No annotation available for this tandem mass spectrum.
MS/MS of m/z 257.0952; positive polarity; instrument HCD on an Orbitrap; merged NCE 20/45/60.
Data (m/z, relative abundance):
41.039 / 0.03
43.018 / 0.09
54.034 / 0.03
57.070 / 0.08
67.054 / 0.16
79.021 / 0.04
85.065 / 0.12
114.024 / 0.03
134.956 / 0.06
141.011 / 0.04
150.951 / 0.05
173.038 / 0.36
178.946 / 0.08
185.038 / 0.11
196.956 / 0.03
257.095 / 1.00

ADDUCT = [M+H]+
FORMULA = C11H16N2O3S
SMILES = COC(=O)c1sc(NCC2CCCO2)nc1C
